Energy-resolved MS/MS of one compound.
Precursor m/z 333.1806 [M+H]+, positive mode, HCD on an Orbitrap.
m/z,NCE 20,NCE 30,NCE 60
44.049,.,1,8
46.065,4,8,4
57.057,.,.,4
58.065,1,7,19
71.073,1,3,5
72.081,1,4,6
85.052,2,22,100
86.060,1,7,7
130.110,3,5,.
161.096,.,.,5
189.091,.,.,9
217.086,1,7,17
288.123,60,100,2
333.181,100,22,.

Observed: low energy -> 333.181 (C18H25N2O4+) base peak; high energy -> 85.052 (C4H7NO+) base peak.
fragments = 288.123 C16H18NO4+; 217.086 C13H13O3+; 85.052 C4H7NO+; 58.065 C3H8N+
formula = C18H24N2O4
name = N-[2-(dimethylamino)ethyl]-2-[(3,4,8-trimethyl-2-oxo-2H-chromen-7-yl)oxy]acetamide
smiles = Cc1c(C)c2ccc(OCC(=O)NCCN(C)C)c(C)c2oc1=O
